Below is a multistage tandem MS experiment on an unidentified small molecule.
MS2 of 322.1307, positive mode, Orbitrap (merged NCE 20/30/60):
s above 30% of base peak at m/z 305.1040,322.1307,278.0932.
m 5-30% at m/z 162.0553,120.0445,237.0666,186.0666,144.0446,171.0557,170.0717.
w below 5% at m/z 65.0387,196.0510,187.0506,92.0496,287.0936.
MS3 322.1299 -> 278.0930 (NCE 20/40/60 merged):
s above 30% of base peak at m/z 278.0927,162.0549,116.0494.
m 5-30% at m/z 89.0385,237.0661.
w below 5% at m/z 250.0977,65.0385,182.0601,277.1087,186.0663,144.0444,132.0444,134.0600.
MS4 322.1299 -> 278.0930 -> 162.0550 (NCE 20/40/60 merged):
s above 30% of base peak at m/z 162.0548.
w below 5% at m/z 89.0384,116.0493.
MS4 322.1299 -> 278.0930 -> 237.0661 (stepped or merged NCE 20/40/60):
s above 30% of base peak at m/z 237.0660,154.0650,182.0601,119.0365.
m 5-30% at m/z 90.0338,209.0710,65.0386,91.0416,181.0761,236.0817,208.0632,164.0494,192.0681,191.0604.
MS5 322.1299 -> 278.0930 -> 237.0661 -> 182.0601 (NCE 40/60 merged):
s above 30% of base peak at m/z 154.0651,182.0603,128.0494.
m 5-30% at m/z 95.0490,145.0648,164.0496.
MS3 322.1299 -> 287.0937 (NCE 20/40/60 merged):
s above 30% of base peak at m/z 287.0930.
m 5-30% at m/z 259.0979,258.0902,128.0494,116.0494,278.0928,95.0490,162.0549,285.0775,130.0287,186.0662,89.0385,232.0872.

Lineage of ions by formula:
C17H16N5O2+ -(CH4N2)-> C16H12N3O2+ -(C2H3N)-> C14H9N2O2+ -(C2HNO)-> C12H8NO+
C17H16N5O2+ -(H5NO)-> C17H11N4O+
Adduct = [M+H]+
Formula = C17H15N5O2
Smiles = NC(=O)c1ccccc1Nc1ccnc(Nc2cccc(O)c2)n1
